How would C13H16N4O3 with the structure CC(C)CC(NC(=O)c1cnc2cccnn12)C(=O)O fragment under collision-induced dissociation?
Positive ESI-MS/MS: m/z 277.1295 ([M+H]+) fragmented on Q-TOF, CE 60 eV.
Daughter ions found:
66.035 3
79.029 23
92.038 3
93.045 42
118.041 3
119.048 28
120.056 100
133.063 4
145.052 2
146.035 8
146.071 4
148.051 3
Collision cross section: 170.0
